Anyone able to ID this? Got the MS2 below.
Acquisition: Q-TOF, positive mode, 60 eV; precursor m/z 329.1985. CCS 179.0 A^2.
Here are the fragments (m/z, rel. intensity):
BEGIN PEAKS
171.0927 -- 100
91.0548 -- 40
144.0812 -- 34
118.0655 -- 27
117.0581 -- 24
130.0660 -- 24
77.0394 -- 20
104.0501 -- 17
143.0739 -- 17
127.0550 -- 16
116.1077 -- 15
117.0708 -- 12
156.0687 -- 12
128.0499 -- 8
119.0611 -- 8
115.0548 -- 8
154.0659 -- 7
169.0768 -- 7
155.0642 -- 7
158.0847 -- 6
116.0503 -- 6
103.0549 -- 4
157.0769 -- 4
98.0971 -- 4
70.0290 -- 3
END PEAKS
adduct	[M+H]+
formula	C18H24N4O2
smiles	CC1(C)CN(C(=O)NCCc2ccn(-c3ccccc3)n2)CCO1
